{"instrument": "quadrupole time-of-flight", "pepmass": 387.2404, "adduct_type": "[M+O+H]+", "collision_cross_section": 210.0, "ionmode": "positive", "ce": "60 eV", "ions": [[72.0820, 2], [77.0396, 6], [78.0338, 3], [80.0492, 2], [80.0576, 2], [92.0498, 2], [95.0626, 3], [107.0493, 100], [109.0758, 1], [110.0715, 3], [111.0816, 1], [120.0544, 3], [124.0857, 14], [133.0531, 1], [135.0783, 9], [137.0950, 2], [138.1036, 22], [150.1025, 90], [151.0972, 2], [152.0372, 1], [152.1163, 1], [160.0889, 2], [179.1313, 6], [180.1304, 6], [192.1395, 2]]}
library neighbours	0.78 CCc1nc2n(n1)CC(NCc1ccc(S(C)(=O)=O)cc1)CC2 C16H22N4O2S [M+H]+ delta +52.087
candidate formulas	C21H30N4O2 (+3.6 ppm), C16H31ClN8 (+5.9 ppm), C14H35N4O5P (+10.0 ppm); 34 CHNOPSFCl formulas within 10 ppm
formula	C21H30N4O2
fragments	150.1025 C8H12N3+; 138.1036 C7H12N3+; 124.0857 C6H10N3+; 120.0544 C6H6N3+; 110.0715 C5H8N3+; 107.0493 C7H7O+; 78.0338 C5H4N+; 77.0396 C6H5+
diagnostic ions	107.0493 = hydroxybenzyl; 77.0396 = phenyl
rdbe	9
smiles	CCc1nc(C2CCN(C(=O)Cc3ccc(OCC(C)C)cc3)CC2)n[nH]1
name	1-[4-(5-ethyl-1H-1,2,4-triazol-3-yl)piperidin-1-yl]-2-[4-(2-methylpropoxy)phenyl]ethan-1-one
